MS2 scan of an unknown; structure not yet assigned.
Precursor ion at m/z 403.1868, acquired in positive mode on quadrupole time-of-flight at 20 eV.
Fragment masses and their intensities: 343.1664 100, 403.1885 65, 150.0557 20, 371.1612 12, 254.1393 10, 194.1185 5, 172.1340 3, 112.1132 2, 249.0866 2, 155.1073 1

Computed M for [M+H]+: 403.1868 - 1.0073 = 402.1795
115 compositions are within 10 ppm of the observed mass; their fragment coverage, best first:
C12H28F2N8OS2 -0.1 ppm, 100%
C21H26N2O6 +1.1 ppm, 100%
C16H27ClN6O4 +3.2 ppm, 100%
Same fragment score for C21H26N2O6 and C16H27ClN6O4; reported formula C21H26N2O6 (error +1.1 ppm, RDBE 10).
Observed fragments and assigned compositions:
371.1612 C20H23N2O5+, loss of methanol (CH4O)
343.1664 C19H23N2O4+, loss of C2H4O2
254.1393 C13H20NO4+, loss of C8H7NO2
194.1185 C11H16NO2+, loss of C10H11NO4
150.0557 C8H8NO2+, loss of C13H19NO4
Cleaved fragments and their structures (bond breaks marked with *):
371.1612 *C(=O)C1(NC(=O)C2CC(=O)N(c3ccc4c(c3)OCO4)C2)CCC(C)CC1
343.1664 *C1(NC(=O)C2CC(=O)N(c3ccc4c(c3)OCO4)C2)CCC(C)CC1
254.1393 *C(=O)CC(*)C(=O)NC1(C(=O)OC)CCC(C)CC1
150.0557 *CN(*)c1ccc2c(c1)OCO2
Best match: COC(=O)C1(NC(=O)C2CC(=O)N(c3ccc4c(c3)OCO4)C2)CCC(C)CC1 [C21H26N2O6]
